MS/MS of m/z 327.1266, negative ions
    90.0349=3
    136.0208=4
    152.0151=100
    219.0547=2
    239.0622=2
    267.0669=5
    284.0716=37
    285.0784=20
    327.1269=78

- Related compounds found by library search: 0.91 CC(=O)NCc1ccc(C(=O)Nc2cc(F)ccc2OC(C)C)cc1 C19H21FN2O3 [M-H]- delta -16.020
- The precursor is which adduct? [M-H]-
- What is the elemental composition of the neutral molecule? C17H17FN4O2
- Formula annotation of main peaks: 284.0716 C14H9FN4O2-, 152.0151 C7H3FNO2-, 136.0208 C7H3FNO-
- RDB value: 11
- Annotation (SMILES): CCCOc1cc(F)ccc1NC(=O)c1ccc2c(c1)nnn2C
- Instrument: Bruker timsTOF Pro 2
- Which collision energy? stepped 20/40/60 eV
- Collision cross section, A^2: 180.0
